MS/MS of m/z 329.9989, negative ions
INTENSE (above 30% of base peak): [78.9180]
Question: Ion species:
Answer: [M-H]-
Question: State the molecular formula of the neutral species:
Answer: C12H14BrNO5
Question: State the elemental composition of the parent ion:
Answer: C12H13BrNO5-
Question: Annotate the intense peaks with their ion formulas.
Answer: 78.9180 Br-
Question: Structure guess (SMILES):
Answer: C(=O)(O)C(CNC(=O)c1ccc(Br)cc1OC)OC
Question: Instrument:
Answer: Bruker timsTOF Pro 2
Question: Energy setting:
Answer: 60 eV
Question: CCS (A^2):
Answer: 167.8
